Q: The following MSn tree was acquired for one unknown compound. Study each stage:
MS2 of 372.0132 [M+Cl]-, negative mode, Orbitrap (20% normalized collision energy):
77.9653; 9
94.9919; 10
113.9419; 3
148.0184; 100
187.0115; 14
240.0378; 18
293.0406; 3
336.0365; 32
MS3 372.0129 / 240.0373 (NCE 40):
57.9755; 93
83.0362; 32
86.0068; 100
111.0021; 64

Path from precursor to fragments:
C8H15ClN7O2S3-, minus ClH5N2O2S gives C8H10N5S2-
1. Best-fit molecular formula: C8H15N7O2S3
2. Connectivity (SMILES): NC(N)=Nc1nc(CSCCC(N)=NS(N)(=O)=O)cs1
3. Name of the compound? famotidine
